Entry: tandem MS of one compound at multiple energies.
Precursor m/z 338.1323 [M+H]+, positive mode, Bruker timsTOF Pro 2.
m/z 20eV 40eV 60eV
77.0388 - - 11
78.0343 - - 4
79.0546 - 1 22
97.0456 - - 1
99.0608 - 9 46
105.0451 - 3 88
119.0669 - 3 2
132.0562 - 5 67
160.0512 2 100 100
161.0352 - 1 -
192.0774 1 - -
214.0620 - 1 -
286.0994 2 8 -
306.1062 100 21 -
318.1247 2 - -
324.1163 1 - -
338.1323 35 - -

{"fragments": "306.1062 C15H14F2N3O2+, 132.0562 C7H6N3+, 99.0608 C6H8F+, 79.0546 C6H7+, 77.0388 C6H5+", "formula": "C16H17F2N3O3", "smiles": "C1(F)(F)CCC(C(=O)Nc2nc3c(C(=O)OC)cccc3[nH]2)CC1"}
